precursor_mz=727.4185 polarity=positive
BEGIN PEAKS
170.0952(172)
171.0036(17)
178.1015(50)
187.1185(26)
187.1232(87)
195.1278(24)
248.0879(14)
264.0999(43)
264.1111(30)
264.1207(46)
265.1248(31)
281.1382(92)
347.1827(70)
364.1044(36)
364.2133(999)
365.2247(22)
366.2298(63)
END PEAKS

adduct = [2M+H]+
neutral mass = 363.2059
formula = C21H25N5O
precursor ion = C42H51N10O2+
smiles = c1cc2ccccc2cc1C(CN)NC(=O)c1ccn(C2CCCNC2)n1
name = N-[2-amino-1-(naphthalen-2-yl)ethyl]-1-(piperidin-3-yl)-1H-pyrazole-3-carboxamide
instrument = Bruker timsTOF Pro 2
collision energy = 40 eV
